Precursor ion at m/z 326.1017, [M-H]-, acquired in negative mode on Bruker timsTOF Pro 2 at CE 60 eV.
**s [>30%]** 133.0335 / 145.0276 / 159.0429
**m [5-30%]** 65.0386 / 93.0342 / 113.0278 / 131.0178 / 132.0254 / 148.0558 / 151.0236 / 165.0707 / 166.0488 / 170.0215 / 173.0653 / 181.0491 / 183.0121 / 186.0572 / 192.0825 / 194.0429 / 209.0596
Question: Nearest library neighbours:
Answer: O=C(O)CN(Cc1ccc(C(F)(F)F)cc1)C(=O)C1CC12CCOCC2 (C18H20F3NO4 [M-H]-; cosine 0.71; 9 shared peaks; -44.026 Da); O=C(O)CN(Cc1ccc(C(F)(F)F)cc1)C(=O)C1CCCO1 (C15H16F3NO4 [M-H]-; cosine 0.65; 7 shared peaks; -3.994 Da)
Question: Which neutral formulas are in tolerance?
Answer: C8H19Cl2N9O (0.0 ppm), C11H19F6NOS (-0.5 ppm), C16H16F3NO3 (+2.3 ppm), C11H17ClF3N5O (+4.9 ppm), C18H17NO5 (-5.2 ppm); 54 CHNOPSFCl formulas within 10 ppm
Question: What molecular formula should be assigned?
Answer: C16H16F3NO3
Question: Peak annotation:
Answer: 170.0215 C8H3F3N-; 159.0429 C8H6F3-; 151.0236 C8H3F2N-; 145.0276 C7H4F3-; 93.0342 C6H5O-
Question: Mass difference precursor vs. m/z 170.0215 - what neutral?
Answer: C8H12O3
Question: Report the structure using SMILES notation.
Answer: O=C(O)CN(Cc1ccc(C(F)(F)F)cc1)C(=O)C1CC=CC1
